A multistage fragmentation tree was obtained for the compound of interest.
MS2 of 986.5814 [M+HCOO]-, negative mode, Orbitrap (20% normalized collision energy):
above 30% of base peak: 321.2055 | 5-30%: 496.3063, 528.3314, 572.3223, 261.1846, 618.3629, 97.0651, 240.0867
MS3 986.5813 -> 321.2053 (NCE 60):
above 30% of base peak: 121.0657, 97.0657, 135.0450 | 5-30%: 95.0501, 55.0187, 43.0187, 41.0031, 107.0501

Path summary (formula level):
C54H84NO15- -(C35H55NO11)-> C19H29O4-
{"formula": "C53H83NO13", "smiles": "CCOC(=O)C1CCCCN1C(=O)C(=O)C1(O)OC(CC(OC)C(C)=CC=CC=CC(C)CC(C)C(=O)C(OC)C(O)C(C)=CC(C)C(=O)C=CC(C)CC2CCC(O)C(OC)C2)CCC1C", "name": "Seco Rapamycin ethyl ester"}
